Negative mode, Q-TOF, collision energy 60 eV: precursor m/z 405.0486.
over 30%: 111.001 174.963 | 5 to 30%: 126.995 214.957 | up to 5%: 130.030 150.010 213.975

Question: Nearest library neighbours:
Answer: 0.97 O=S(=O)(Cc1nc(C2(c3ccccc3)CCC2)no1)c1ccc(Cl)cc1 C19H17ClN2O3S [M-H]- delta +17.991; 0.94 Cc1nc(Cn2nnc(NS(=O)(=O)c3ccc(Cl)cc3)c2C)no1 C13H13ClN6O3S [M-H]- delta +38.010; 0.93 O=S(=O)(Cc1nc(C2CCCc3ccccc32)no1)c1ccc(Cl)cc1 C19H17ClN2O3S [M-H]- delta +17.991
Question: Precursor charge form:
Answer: [M-H]-
Question: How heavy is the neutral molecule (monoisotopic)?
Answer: 406.0554
Question: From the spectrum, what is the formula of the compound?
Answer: C19H16ClFN2O3S
Question: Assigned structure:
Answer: Cc1ccc(F)cc1C1(c2noc(CS(=O)(=O)c3ccc(Cl)cc3)n2)CC1
Question: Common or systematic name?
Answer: 5-[(4-chlorobenzenesulfonyl)methyl]-3-[1-(5-fluoro-2-methylphenyl)cyclopropyl]-1,2,4-oxadiazole
